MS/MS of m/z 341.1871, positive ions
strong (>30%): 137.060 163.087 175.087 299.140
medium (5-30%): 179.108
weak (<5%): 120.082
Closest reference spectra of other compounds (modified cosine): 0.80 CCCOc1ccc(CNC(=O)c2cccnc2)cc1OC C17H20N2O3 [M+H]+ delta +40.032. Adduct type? [M+H]+. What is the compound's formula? C20H24N2O3. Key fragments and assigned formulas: 299.140 C17H19N2O3+, 175.087 C10H11N2O+, 163.087 C9H11N2O+. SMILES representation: COc1cc(CNc2ccc3c(c2)C(=O)NCC3)ccc1OC(C)C. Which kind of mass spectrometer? Bruker timsTOF Pro 2. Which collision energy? 20 eV. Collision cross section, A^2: 183.9.
